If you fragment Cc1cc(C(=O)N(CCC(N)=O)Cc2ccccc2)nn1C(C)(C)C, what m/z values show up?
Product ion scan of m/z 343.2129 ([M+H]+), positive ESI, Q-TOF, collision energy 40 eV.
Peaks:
intense (>30%): [91.0551 109.0404 199.0872]
moderate (5-30%): [120.0817 138.0671 216.1134 228.1147]
faint (<5%): [165.1037 173.1080]
